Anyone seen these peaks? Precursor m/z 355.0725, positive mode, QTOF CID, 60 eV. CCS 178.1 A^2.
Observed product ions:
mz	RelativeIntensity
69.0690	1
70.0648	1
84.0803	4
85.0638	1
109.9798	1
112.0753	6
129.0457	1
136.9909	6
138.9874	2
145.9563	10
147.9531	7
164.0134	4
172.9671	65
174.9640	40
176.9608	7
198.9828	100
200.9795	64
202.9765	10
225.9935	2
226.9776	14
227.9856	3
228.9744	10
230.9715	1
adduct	[M+H]+
formula	C15H16Cl2N4O2
smiles	CC1NC(=O)CCC1NC(=O)Cc1cn2cc(Cl)cc(Cl)c2n1
